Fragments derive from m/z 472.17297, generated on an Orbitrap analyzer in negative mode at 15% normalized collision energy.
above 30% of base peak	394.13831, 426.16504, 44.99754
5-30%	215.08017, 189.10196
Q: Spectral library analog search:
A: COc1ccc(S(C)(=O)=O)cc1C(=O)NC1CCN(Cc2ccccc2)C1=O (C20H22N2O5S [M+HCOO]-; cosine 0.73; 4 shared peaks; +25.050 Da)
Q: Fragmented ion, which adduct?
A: [M+HCOO]-
Q: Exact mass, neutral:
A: 427.1743
Q: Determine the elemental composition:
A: C22H25N3O6
Q: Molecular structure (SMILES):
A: COC(=O)c1cc(OC)c(OC)cc1NC(=O)NCCc1c[nH]c2ccc(OC)cc12
